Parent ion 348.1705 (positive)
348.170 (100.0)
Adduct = [M+H]+
Neutral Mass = 347.1634
Candidate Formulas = C13H22F5N3O2 (0.0 ppm), C21H21N3O2 (-0.4 ppm), C10H26FN5O5S (-1.9 ppm), C14H21N9S (-2.4 ppm); 23 CHNOPSFCl formulas within 5 ppm
Formula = C21H21N3O2
Instrument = Orbitrap ID-X
Collision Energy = NCE 15%
